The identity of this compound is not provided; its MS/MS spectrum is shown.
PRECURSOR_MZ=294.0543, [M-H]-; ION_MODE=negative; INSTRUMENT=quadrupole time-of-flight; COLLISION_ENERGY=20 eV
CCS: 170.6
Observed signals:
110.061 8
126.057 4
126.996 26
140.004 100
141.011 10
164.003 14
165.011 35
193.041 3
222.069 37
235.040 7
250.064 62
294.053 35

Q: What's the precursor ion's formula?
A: C14H13ClNO4-
Q: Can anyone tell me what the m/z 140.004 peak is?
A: C7H5ClO-
Q: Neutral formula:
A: C14H14ClNO4
Q: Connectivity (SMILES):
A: CC(C(=O)O)N(C)C(=O)C1=Cc2cc(Cl)ccc2OC1
